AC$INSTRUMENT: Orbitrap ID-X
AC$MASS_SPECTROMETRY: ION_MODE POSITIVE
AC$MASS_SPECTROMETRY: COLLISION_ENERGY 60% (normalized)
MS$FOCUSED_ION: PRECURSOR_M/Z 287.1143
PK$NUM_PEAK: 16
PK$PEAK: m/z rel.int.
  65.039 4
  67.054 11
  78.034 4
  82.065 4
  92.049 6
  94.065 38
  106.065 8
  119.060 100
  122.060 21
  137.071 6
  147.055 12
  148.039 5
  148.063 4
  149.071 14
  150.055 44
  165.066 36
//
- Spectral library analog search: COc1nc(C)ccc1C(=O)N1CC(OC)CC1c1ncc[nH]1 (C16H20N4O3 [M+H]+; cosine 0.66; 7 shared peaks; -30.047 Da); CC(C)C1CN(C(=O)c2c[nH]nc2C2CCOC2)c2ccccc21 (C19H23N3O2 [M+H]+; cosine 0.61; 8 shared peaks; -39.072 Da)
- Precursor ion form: [M+H]+
- Formulas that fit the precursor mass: C14H14N4O3 (+1.5 ppm), C9H17F3N4OS (-1.7 ppm), C14H22O2S2 (+3.2 ppm); 16 CHNOPSFCl formulas within 5 ppm
- Assigned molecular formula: C14H14N4O3
- Can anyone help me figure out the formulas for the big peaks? 165.066 C8H9N2O2+; 150.055 C8H8NO2+; 122.060 C7H8NO+; 119.060 C7H7N2+; 94.065 C6H8N+
- Assigned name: Pyridoxal isonicotinoyl hydrazone
- What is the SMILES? c1cc(C(=O)NN=Cc2c(CO)cnc(C)c2O)ccn1
